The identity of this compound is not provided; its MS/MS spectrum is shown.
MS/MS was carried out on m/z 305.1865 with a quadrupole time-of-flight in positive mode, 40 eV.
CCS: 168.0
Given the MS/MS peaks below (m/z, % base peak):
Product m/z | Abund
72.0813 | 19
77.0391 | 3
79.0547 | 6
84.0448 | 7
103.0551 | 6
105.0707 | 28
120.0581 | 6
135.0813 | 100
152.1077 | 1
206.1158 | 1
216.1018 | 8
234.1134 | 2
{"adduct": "[M+H]+", "neutral_mass": "304.1787", "diagnostic_ions": "77.0391 = phenyl", "formula": "C17H24N2O3", "rdbe": "7", "smiles": "COc1ccccc1CCNC(=O)C1CC(=O)N(C(C)C)C1"}
